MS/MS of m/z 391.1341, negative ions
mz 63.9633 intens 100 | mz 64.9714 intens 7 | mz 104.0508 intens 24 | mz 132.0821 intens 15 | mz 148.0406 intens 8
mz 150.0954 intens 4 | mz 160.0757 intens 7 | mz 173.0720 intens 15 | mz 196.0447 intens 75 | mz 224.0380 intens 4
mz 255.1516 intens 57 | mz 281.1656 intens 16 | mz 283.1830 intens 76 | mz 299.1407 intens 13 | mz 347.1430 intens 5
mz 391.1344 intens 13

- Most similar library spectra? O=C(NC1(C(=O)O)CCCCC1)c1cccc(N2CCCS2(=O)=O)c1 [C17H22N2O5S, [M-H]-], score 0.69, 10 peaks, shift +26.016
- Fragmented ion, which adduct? [M-H]-
- Give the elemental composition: C19H24N2O5S
- List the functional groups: carboxylic acid; amide; aniline nitrogen; sulfonamide; benzene ring; pyrrolidine
- What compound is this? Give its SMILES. O=C(O)C1CC2CCCCC2N1C(=O)c1ccc(N2CCCS2(=O)=O)cc1
- Which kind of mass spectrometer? Bruker timsTOF Pro 2
- Energy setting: 40 eV
- CCS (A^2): 197.1
